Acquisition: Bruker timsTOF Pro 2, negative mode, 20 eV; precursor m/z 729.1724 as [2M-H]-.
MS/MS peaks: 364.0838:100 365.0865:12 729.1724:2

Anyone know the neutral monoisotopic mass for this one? 365.0909. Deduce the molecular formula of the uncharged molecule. C15H18F3NO4S.
